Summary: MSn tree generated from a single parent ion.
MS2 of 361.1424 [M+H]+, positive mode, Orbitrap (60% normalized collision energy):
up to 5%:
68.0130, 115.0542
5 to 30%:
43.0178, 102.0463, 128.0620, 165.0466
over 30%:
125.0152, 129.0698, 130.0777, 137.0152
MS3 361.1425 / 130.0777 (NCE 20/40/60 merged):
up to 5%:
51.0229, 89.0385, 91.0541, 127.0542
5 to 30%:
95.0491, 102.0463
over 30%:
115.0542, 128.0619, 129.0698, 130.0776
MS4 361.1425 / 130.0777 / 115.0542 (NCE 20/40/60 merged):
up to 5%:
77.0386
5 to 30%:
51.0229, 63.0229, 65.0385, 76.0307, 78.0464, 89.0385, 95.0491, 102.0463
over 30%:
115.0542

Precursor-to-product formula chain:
C18H22ClN4O2+, minus C8H12ClN4O2 gives C10H10+, minus CH3 gives C9H7+
{"formula": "C18H21ClN4O2", "smiles": "C1CC(NC(=O)c2cn(CC3(C)COC3)nn2)(c2ccc(Cl)cc2)C1"}
